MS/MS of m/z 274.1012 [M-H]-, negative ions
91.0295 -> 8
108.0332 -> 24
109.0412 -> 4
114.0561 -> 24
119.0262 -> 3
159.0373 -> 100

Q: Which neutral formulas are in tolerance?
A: C11H15F2N3O3 (+1.2 ppm), C13H19ClFNO2 (-1.3 ppm), C16H18ClNO (+2.9 ppm), C19H14FN (-9.3 ppm), C17H13N3O (+9.5 ppm); 24 CHNOPSFCl formulas within 10 ppm
Q: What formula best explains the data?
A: C11H15F2N3O3
Q: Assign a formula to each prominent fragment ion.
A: 159.0373 C6H5F2N2O-; 114.0561 C5H8NO2-; 109.0412 C5H5N2O-; 108.0332 C5H4N2O-; 91.0295 C5H3N2-
Q: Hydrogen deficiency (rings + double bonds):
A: 5
Q: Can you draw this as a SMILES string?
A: CC(C)(CO)NC(=O)Nc1ccc(OC(F)F)nc1
Q: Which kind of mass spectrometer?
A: Bruker timsTOF Pro 2
Q: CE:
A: 20/40/60 eV combined
Q: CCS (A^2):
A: 171.2
